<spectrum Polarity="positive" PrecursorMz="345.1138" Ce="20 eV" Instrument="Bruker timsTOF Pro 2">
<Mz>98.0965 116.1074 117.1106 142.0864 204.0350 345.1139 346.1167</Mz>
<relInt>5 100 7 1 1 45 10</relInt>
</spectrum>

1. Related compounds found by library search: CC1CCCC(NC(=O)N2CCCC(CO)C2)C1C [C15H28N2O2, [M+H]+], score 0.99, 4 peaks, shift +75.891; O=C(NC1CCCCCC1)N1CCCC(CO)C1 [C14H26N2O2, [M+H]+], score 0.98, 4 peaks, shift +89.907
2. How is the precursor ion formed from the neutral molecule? [M+H]+
3. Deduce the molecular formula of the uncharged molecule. C16H22Cl2N2O2
4. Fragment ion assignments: 116.1074 C6H14NO+; 98.0965 C6H12N+
5. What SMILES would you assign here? CC1CCN(C(=O)NCCCc2ccc(Cl)cc2Cl)C1CO
6. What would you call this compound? N-[3-(2,4-dichlorophenyl)propyl]-2-(hydroxymethyl)-3-methylpyrrolidine-1-carboxamide
